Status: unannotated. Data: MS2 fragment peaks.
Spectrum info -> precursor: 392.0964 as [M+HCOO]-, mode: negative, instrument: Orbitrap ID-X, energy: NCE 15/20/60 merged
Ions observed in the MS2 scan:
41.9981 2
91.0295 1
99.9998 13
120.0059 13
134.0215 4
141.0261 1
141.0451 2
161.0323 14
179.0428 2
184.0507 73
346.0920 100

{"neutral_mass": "347.0994", "precursor_ion": "C17H13F3N5O3-", "fragments": "184.0507 C10H6N3O-, 161.0323 C6H4F3N2-", "formula": "C16H12F3N5O", "rdbe": "12", "groups": "amide; benzene ring; pyrazole; pyrimidine; trifluoromethyl", "smiles": "Cc1nc(C(=O)Nc2cccc(-c3ccn[nH]3)c2)cc(C(F)(F)F)n1"}
